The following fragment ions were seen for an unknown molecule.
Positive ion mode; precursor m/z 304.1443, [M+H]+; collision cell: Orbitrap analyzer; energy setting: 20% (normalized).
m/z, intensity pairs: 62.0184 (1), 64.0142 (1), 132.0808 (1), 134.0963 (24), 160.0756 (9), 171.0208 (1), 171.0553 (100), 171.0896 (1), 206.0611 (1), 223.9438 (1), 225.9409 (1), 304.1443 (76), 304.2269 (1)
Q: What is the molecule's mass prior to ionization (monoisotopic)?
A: 303.1372
Q: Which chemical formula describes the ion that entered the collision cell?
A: C19H18N3O+
Q: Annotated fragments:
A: 171.0553 C10H7N2O+; 160.0756 C10H10NO+; 134.0963 C9H12N+
Q: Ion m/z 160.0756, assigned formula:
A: C10H10NO+
Q: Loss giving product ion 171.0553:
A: C9H11N
Q: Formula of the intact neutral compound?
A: C19H17N3O
Q: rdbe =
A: 13
Q: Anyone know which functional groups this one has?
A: amide; benzene ring; pyrazole
Q: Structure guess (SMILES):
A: CC1CN(C(=O)c2cn[nH]c2-c2ccccc2)c2ccccc21
